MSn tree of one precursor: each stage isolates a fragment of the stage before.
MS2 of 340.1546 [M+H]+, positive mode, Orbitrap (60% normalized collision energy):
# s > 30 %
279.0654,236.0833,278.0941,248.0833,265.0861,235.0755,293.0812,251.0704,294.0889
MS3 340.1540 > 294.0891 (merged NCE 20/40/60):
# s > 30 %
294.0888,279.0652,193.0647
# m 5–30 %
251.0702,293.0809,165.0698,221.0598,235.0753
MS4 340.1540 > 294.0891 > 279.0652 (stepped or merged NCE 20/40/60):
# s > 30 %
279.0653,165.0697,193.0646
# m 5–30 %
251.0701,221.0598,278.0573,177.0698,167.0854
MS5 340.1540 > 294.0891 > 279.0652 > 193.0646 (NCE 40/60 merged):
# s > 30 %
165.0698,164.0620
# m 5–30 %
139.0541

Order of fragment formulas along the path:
C20H22NO4+ -(C2H8N)-> C18H14O4+ -(CH3)-> C17H11O4+
FORMULA: C20H21NO4
SMILES: COc1ccc2c(c1OC)CC1c3c(cc4c(c3-2)OCO4)CCN1C
NAME: Crebanine
